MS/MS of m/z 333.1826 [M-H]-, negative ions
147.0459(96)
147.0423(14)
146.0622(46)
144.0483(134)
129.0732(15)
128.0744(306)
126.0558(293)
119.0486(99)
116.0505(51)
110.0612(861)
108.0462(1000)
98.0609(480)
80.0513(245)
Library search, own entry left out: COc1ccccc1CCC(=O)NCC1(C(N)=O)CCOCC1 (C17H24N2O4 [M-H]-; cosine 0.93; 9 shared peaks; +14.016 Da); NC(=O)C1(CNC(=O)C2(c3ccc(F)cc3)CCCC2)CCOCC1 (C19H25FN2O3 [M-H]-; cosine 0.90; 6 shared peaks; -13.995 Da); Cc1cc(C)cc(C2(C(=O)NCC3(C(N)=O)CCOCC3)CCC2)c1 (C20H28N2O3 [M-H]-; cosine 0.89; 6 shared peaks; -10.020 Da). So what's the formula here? C18H26N2O4. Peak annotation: 147.0459 C9H7O2-; 144.0483 C9H6NO-; 128.0744 C6H10NO2-; 126.0558 C6H8NO2-; 110.0612 C6H8NO-; 108.0462 C6H6NO-; 98.0609 C5H8NO-; 80.0513 C5H6N-. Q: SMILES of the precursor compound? CCOc1ccccc1CCC(=O)NCC1(C(N)=O)CCOCC1. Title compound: 4-{[3-(2-ethoxyphenyl)propanamido]methyl}oxane-4-carboxamide. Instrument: Bruker timsTOF Pro 2. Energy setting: 60 eV. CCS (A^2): 180.6.
